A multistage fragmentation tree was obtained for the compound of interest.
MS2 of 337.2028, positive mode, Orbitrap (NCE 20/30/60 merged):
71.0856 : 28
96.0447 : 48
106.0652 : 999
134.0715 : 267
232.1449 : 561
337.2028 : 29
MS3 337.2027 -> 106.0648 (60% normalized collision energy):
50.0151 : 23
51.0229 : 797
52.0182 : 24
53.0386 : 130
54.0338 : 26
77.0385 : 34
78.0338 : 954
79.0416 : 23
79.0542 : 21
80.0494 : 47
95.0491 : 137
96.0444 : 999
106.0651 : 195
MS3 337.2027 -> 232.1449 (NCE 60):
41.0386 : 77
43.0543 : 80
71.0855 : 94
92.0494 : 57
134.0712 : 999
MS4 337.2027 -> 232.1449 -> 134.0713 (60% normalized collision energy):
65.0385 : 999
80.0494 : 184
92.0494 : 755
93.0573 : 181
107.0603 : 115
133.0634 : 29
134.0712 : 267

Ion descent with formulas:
C20H25N4O+ -(C13H17N3O)-> C7H8N+
C20H25N4O+ -(C7H7N)-> C13H18N3O+ -(C6H10O)-> C7H8N3+
{"adduct": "[M+H]+", "formula": "C20H24N4O", "smiles": "CCC(CC)C(=O)Nc1nc2ccccc2n1CCc1ccccn1"}
